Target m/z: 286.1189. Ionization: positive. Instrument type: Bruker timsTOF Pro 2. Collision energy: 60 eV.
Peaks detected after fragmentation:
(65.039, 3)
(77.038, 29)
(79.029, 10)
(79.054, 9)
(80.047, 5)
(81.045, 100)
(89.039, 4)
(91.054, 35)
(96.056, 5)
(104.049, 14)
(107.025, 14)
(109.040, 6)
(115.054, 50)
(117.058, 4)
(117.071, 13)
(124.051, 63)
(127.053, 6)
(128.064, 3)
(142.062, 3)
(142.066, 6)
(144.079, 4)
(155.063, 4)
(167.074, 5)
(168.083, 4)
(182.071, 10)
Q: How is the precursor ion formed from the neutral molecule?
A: [M+H]+
Q: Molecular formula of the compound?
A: C15H15N3O3
Q: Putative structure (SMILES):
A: CCC(NC(=O)c1ccnnc1)(C(=O)O)c1ccccc1
